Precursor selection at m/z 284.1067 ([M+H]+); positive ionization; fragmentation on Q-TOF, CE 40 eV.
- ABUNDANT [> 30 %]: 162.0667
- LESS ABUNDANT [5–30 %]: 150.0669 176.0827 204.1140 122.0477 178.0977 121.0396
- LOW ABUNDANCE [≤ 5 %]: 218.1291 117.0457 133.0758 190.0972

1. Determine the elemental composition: C12H17N3O3S
2. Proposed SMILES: S1(=O)(=O)C(C)CN(c2ccc(C(N)=O)cn2)CC1C
3. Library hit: 6-(2,6-dimethyl-1,1-dioxo-1lambda6-thiomorpholin-4-yl)pyridine-3-carboxamide
